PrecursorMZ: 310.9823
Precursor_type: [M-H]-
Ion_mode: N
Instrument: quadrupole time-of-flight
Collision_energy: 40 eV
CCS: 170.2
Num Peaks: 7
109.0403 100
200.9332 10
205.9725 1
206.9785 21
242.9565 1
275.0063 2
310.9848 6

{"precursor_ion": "C13H9Cl2N2OS-", "formula": "C13H10Cl2N2OS", "smiles": "O=C(Nc1nc(-c2cc(Cl)ccc2Cl)cs1)C1CC1"}
